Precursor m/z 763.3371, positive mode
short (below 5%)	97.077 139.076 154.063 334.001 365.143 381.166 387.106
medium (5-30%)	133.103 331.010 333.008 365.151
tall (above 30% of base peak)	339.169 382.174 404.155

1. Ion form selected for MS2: [2M+H]+
2. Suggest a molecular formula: C19H22F3N3O2
3. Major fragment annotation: 382.174 C19H23F3N3O2+, 97.077 C5H9N2+
4. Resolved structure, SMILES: FC(F)(F)C(Cc1c(C)cc(C)cc1C)C(=O)Nc1cc(C(N)=O)n(C)c1
5. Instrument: Bruker timsTOF Pro 2
6. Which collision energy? stepped 20/40/60 eV
7. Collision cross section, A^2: 252.5
